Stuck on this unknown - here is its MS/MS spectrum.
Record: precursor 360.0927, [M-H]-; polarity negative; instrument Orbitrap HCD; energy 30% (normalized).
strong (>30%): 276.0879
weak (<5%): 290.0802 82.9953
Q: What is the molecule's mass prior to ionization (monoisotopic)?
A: 361.0997
Q: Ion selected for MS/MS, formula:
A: C19H14N5OS-
Q: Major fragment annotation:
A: 276.0879 C15H10N5O-
Q: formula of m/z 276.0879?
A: C15H10N5O-
Q: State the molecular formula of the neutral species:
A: C19H15N5OS
Q: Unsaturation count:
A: 15
Q: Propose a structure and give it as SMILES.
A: Cc1nn(-c2ccccc2)c2nc3c(cc12)C(=O)NC(c1cccs1)N3
